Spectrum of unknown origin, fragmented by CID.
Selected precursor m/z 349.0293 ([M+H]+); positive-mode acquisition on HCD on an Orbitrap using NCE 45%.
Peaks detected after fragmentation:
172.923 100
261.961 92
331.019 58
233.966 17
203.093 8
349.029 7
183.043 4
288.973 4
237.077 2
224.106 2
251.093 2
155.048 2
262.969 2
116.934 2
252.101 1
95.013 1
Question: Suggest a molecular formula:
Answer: C14H13BrN4O2
Question: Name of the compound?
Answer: 5-BROMO-N-[2-(PROPAN-2-YL)-[1,2,4]TRIAZOLO[1,5-A]PYRIDIN-8-YL]FURAN-2-CARBOXAMIDE
Question: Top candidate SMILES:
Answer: CC(C)c1nc2c(NC(=O)c3ccc(Br)o3)cccn2n1
